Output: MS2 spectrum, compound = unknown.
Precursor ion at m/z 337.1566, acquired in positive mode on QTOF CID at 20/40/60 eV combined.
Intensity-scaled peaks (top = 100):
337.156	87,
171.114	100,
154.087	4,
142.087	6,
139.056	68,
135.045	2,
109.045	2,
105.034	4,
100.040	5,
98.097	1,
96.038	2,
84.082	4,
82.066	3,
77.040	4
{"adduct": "[M+H]+", "formula": "C17H21FN2O4", "name": "3-({1-[2-(3-fluoro-4-methoxyphenyl)acetyl]pyrrolidin-3-yl}methyl)-1,3-oxazolidin-2-one", "smiles": "COc1ccc(CC(=O)N2CCC(CN3CCOC3=O)C2)cc1F"}
